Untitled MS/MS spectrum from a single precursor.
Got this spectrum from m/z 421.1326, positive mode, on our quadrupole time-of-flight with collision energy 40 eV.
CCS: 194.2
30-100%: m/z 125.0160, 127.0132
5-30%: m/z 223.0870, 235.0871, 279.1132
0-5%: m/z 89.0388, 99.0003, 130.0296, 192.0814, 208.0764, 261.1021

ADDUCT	[M+H]+
NEUTRAL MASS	420.1241
PRECURSOR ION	C24H22ClN2O3+
FRAGMENTS	279.1132 C17H15N2O2+; 261.1021 C17H13N2O+; 235.0871 C15H11N2O+; 223.0870 C14H11N2O+; 125.0160 C7H6Cl+; 89.0388 C7H5+
DIAGNOSTIC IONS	125.0160 = chlorobenzyl
FORMULA	C24H21ClN2O3
RDBE	15
GROUPS	alcohol; benzene ring; aryl chloride
SMILES	O=c1c2ccccc2c(-c2ccccc2)nn1CC(O)COCc1ccccc1Cl
